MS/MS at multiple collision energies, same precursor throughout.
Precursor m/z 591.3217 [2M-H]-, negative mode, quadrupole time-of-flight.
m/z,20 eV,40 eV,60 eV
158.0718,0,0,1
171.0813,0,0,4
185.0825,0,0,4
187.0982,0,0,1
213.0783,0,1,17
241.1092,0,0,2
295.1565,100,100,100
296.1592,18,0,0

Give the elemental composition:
C17H20N4O
Deduced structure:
Cc1nc(-c2cccc(CNC(=O)C3CC3C3CC3)c2)n[nH]1
Annotated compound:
N-{[3-(5-methyl-1H-1,2,4-triazol-3-yl)phenyl]methyl}-[1,1'-bi(cyclopropane)]-2-carboxamide
